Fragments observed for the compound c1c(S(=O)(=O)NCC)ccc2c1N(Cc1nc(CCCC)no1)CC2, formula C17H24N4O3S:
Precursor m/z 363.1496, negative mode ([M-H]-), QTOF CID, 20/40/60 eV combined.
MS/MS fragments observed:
mass = 63.9651 116.0466 116.0529 117.0516 117.0569 134.0655 144.0462 153.0455 237.0670 237.0710 264.0784 264.0816 280.0703 280.0802 363.1504
relative abundance = 6 6 10 3 10 3 6 4 15 57 5 5 3 4 100
